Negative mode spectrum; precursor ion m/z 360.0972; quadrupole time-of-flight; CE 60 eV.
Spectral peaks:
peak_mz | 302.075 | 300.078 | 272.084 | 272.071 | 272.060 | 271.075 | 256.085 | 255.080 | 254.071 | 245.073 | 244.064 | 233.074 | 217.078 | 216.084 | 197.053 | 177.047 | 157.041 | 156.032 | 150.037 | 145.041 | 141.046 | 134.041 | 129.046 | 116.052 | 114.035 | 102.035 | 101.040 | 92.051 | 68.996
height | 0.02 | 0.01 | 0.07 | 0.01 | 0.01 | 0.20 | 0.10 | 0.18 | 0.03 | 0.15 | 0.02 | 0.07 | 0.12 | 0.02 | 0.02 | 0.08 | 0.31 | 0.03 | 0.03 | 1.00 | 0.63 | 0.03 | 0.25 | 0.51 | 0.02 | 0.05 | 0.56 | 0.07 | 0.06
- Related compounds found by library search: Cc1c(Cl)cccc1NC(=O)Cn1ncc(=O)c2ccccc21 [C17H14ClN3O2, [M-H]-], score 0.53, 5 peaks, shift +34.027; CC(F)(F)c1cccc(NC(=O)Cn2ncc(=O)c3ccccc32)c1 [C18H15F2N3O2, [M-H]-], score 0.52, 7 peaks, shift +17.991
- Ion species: [M-H]-
- Molecular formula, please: C18H14F3N3O2
- Exercise: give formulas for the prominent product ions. 157.041 C9H5N2O-, 145.041 C8H5N2O-, 141.046 C9H5N2-, 129.046 C8H5N2-, 101.040 C8H5-
- Proposed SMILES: O=C(Nc1ccccc1C(=O)NCC(F)(F)F)c1ccc2cc[nH]c2c1
